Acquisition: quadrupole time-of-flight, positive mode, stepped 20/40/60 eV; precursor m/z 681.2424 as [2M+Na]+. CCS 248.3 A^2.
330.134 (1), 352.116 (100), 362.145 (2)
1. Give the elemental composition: C18H19NO5
